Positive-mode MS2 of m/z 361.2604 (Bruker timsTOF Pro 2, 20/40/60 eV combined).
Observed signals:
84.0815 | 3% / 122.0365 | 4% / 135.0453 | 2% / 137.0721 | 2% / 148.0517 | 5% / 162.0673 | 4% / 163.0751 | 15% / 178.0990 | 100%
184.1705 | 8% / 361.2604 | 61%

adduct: [M+H]+
formula: C20H32N4O2
smiles: CC(C)(C)c1ncc(NC(=O)N2CCC(OCC3CCCC3)CC2)cn1
